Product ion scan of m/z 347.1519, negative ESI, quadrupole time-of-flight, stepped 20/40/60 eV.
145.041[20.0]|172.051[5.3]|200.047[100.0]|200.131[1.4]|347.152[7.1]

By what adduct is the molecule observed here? [M-H]-
Which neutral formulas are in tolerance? C13H25F4N2O2P (+0.6 ppm), C20H20N4O2 (+1.6 ppm), C10H18F2N10O2 (+2.7 ppm), C17H24ClF3N2 (+3.3 ppm); 63 CHNOPSFCl formulas within 10 ppm
Proposed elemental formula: C20H20N4O2
Annotate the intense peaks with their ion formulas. 200.047 C10H6N3O2-, 172.051 C9H6N3O-, 145.041 C8H5N2O-
Elucidated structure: O=C(NCc1nc2ccccc2c(=O)[nH]1)N1CCC(c2ccccc2)C1
